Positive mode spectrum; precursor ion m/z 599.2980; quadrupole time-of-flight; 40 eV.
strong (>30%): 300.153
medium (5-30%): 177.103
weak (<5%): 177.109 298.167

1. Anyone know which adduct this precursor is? [2M+H]+
2. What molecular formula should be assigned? C14H19F2N3O2
3. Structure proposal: O=C(c1cc(C2CCCCC2)n[nH]1)N1CC(O)(C(F)F)C1
